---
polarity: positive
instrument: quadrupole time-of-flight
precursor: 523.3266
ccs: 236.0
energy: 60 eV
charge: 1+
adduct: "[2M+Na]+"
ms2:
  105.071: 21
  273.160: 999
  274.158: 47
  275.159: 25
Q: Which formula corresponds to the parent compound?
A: C14H22N2O2
Q: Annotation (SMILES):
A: CC(=O)N1CC(C(=O)N2CCC3(CCC3)CC2)C1
